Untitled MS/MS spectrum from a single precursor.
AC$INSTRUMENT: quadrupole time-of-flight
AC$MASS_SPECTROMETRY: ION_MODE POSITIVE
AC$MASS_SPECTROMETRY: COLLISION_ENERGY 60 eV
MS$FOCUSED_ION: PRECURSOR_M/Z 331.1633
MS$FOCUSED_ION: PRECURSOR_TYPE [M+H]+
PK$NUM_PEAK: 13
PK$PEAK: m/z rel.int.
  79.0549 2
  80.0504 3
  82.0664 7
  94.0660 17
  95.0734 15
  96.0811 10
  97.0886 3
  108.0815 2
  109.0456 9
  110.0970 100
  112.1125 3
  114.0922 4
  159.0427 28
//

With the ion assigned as [M+H]+, the free molecule has mass 331.1633 - 1.0073 = 330.1560.
There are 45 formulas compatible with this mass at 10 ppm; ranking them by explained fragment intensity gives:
C16H21F3N2O2 +1.5 ppm, 100%
C14H18N8O2 +2.3 ppm, 95%
C18H22N2O4 -5.9 ppm, 95%
C13H22N4O6 +6.3 ppm, 95%
Formula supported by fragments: C16H21F3N2O2, +1.5 ppm, RDBE 6.
Candidate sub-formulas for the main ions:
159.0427 C8H6F3+, loss of C8H16N2O2
114.0922 C6H12NO+, loss of C10H10F3NO
110.0970 C7H12N+, loss of C9H10F3NO2
96.0811 C6H10N+, loss of C10H12F3NO2
95.0734 C6H9N+, loss of C10H13F3NO2
82.0664 C5H8N+, loss of C11H14F3NO2
Assign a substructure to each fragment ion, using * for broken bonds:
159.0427 *Cc1ccc(C(F)(F)F)cc1
114.0922 *C1(O)CCCN(C)C1
110.0970 *CC1(*)CCCN(C)C1
96.0811 *C1(*)CCCN(C)C1
Solution: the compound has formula C16H21F3N2O2 and SMILES CN1CCCC(O)(CC(=O)NCc2ccc(C(F)(F)F)cc2)C1.
